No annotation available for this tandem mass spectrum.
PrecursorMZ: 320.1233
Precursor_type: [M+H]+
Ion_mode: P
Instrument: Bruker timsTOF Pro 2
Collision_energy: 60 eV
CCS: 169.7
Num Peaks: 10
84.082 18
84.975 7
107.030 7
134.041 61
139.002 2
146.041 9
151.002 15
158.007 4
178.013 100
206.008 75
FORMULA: C16H18FN3OS
SMILES: CNC1CCCN(C(=O)c2csc(-c3ccccc3F)n2)C1
